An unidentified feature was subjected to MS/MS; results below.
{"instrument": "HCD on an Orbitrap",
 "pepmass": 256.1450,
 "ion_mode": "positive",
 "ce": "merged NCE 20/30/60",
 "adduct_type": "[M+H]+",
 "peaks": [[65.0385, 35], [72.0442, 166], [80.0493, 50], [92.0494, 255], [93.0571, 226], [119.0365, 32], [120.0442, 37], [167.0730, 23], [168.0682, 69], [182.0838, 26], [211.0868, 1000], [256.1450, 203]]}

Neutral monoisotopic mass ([M+H]+): 256.1450 - 1.0073 = 255.1377 Da
Filtering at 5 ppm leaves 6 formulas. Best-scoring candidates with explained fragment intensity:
C7H19ClFN7 +1.1 ppm, 64%
C15H17N3O +2.2 ppm, 100%
C12H18FN3O2 -2.3 ppm, 42%
C7H19ClFN7 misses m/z 72.0442; C15H17N3O gets it as C3H6NO+.
Fragment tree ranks C15H17N3O first (+2.2 ppm, RDBE 9).
Can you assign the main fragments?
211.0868 C13H11N2O+, loss of dimethylamine or ethylamine (C2H7N)
93.0571 C6H7N+, loss of C9H11N2O
92.0494 C6H6N+, loss of C9H12N2O
80.0493 C5H6N+, loss of C10H12N2O
72.0442 C3H6NO+, loss of C12H12N2
Proposed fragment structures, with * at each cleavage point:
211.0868 *C(=O)c1ccc(NCc2ccncc2)cc1
93.0571 *Cc1ccncc1
92.0494 *Cc1ccncc1
80.0493 *c1ccncc1
The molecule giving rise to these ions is CN(C)C(=O)c1ccc(NCc2ccncc2)cc1 (C15H17N3O).
